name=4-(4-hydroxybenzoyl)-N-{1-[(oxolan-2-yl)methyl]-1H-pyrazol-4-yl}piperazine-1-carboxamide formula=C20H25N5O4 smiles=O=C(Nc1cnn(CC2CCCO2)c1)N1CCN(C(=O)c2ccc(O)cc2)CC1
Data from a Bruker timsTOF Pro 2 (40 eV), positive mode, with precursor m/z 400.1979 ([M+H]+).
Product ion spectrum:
85.0651 <41>; 87.0916 <439>; 93.0334 <56>; 113.0711 <69>; 121.0288 <1000>; 194.0931 <337>
Collision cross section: 201.9
